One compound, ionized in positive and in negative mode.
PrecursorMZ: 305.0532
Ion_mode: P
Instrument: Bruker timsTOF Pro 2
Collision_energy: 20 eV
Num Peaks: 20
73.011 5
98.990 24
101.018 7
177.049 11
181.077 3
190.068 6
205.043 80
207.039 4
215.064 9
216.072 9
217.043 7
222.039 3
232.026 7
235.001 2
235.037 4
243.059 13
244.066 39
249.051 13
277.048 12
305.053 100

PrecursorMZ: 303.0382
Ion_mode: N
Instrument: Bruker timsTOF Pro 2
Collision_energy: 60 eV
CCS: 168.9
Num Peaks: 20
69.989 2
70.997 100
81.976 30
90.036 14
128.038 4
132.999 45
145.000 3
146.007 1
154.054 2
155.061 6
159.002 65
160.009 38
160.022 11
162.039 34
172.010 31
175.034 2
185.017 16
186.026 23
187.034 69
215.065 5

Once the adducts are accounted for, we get 304.0459 from 305.0532 as [M+H]+, 304.0455 from 303.0382 as [M-H]-.
Anyone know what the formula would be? C13H12N4OS2
Which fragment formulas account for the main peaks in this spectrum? from the [M-H]- precursor, 187.034 C10H7N2S-; 162.039 C9H8NS-; 160.009 C8H4N2S-; 159.002 C8H3N2S-; 132.999 C7H3NS-
Structure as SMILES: Cc1nnsc1C(=O)Nc1sc2c(c1C#N)CCCC2
